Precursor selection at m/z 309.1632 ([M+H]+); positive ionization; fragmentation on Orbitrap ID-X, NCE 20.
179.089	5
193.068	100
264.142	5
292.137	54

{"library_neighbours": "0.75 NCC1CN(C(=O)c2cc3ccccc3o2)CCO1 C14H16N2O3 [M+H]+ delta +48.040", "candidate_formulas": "C16H24N2O2S (+0.2 ppm), C11H25ClN6S (+3.0 ppm), C11H19F3N6O (-4.3 ppm); 11 CHNOPSFCl formulas within 5 ppm", "formula": "C16H24N2O2S", "precursor_ion": "C16H25N2O2S+", "fragments": "292.137 C16H22NO2S+, 264.142 C15H22NOS+, 193.068 C11H13OS+", "neutral_losses": "H3N (ammonia) to 292.137; CH3NO (formamide (or NH3 + CO)) to 264.142", "rdbe": "6", "smiles": "CC(C)N(CC(N)=O)C(=O)c1csc(C2CCCCC2)c1"}
